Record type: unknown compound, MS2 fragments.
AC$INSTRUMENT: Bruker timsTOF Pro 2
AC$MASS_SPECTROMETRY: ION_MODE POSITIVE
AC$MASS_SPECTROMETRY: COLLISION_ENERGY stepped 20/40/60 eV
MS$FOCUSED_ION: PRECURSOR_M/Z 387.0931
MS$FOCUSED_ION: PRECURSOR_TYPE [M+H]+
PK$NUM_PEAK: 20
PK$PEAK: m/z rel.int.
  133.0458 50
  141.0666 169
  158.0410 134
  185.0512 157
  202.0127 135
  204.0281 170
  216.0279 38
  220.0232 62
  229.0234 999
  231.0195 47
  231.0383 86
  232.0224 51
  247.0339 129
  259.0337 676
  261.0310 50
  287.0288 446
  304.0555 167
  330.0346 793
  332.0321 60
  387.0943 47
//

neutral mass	386.0849
precursor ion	C18H16FN4O3S+
formula	C18H15FN4O3S
smiles	C=CCNC(=O)NC(=O)COc1ncnc2scc(-c3ccc(F)cc3)c12
